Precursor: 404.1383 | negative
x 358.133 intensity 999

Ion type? [M+HCOO]-
Which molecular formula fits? C19H22ClN3O2
What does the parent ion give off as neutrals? CH2O2 (formic acid from the adduct) to 358.133
Groups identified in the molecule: amide; benzene ring; aryl chloride
Elucidated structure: CC(=O)NC1CCC(NC(=O)c2cc(-c3ccc(Cl)cc3)c[nH]2)CC1
Which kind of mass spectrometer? Orbitrap ID-X
Collision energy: NCE 20%
